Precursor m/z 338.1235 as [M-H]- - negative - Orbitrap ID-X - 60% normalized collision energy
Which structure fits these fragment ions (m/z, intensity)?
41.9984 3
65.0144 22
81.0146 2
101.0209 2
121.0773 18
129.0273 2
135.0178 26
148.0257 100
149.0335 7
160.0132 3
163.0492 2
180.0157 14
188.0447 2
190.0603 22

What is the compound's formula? C15H16F3N5O
Structure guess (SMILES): Cc1cc(NC(=O)N2CCn3nc(C(F)(F)F)cc3C2)cc(C)n1
